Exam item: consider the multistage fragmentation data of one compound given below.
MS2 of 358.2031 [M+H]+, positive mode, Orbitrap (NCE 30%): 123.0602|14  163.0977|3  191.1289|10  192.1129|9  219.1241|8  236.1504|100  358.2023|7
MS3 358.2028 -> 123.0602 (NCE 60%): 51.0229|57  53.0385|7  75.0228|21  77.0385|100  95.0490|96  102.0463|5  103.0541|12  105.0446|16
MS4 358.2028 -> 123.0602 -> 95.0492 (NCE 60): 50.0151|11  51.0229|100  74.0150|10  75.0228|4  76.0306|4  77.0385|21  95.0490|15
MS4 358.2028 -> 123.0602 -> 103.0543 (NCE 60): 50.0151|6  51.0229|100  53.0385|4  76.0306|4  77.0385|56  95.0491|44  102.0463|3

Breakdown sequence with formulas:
C19H25FN5O+ -(C11H17N5O)-> C8H8F+ -(FH)-> C8H7+
1. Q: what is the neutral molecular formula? C19H24FN5O
2. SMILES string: Cc1nc(C(N)=O)nc(N2CCC(NC(C)c3ccccc3F)C2)c1C
3. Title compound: 4-[(3R)-3-{[1-(2-fluorophenyl)ethyl]amino}pyrrolidin-1-yl]-5,6-dimethylpyrimidine-2-carboxamide
